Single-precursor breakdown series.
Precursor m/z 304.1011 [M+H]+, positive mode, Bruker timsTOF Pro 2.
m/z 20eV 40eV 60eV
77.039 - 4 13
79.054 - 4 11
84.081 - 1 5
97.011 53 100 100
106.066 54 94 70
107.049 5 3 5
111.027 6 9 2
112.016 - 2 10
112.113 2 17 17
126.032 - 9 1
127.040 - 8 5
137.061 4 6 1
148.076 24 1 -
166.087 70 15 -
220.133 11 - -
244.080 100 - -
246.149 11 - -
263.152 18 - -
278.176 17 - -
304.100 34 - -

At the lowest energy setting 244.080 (C14H14NOS+) is the base peak; at the highest, 97.011 (C5H5S+) is.
{"fragments": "244.080 C14H14NOS+; 166.087 C9H12NO2+; 148.076 C9H10NO+; 106.066 C7H8N+; 97.011 C5H5S+; 79.054 C6H7+; 77.039 C6H5+", "formula": "C16H17NO3S", "smiles": "O=C(O)CCc1ccc(NC(=O)CCc2cccs2)cc1"}
